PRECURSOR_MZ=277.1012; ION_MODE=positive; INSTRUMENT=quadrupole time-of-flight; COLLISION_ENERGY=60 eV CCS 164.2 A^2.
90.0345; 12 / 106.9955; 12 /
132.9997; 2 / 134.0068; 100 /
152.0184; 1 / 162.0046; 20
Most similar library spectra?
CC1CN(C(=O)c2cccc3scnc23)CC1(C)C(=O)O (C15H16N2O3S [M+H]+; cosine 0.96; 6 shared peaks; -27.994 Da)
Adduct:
[M+H]+
Formula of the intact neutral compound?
C14H16N2O2S
Precursor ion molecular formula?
C14H17N2O2S+
Identify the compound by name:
[(3S,4S)-1-(1,3-benzothiazole-6-carbonyl)-4-methylpyrrolidin-3-yl]methanol
Give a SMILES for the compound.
CC1CN(C(=O)c2ccc3ncsc3c2)CC1CO
